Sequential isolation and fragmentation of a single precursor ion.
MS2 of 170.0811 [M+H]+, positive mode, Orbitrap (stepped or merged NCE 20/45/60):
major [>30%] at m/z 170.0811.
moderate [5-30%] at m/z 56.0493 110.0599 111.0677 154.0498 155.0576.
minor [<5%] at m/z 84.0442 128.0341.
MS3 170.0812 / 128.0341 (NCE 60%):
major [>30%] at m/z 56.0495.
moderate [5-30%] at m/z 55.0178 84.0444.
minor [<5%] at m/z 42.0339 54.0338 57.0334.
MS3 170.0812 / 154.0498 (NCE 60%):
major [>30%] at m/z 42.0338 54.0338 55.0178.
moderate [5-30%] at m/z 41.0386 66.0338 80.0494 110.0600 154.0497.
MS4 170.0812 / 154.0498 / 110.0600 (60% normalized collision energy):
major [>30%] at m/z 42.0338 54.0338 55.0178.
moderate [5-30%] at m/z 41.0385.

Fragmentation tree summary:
C8H12NO3+, minus C3H6 gives C5H6NO3+
C8H12NO3+, minus CH4 gives C7H8NO3+, minus CO2 gives C6H8NO+
formula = C8H11NO3
smiles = Cc1nc(C(C)C)oc1C(=O)O
